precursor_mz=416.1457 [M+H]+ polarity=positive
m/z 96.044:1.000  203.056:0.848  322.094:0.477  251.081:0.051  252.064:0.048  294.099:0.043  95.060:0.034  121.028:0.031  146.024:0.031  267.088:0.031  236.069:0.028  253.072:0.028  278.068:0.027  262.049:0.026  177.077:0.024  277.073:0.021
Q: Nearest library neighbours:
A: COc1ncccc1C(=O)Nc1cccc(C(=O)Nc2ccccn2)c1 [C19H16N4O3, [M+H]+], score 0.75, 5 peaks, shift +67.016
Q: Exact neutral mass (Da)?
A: 415.1393
Q: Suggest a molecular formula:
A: C21H17N7O3
Q: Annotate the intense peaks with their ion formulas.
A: 322.094 C16H12N5O3+, 294.099 C15H12N5O2+, 203.056 C9H7N4O2+, 146.024 C8H4NO2+, 95.060 C5H7N2+
Q: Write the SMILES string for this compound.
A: Cc1c(C(=O)Nc2cccc(C(=O)Nc3ccncc3)c2)cnn1-c1ccc(=O)[nH]n1
Q: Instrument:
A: Orbitrap ID-X
Q: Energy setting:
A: NCE 45
